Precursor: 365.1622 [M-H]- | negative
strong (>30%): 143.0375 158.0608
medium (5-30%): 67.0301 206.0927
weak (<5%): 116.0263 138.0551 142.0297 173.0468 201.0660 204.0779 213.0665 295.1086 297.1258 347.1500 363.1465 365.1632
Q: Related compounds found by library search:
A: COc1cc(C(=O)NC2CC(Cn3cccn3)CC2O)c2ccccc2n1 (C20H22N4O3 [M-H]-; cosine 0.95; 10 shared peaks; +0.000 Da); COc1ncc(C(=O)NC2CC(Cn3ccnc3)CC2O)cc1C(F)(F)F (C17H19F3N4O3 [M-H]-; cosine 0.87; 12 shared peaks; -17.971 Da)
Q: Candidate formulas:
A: C20H22N4O3 (+0.8 ppm), C12H23F5N4O3 (+1.2 ppm), C20H30O2S2 (+2.1 ppm); 65 CHNOPSFCl formulas within 10 ppm
Q: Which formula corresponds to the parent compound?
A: C20H22N4O3
Q: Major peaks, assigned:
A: 347.1500 C20H19N4O2-; 206.0927 C10H12N3O2-; 158.0608 C10H8NO-; 138.0551 C7H8NO2-; 67.0301 C3H3N2-
Q: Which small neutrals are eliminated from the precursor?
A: H2O (water) to 347.1500
Q: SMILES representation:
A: C1C(Cn2cccn2)CC(NC(=O)c2ccnc3cc(OC)ccc23)C1O
Q: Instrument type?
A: Bruker timsTOF Pro 2
Q: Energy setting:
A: 40 eV
Q: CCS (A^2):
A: 194.1
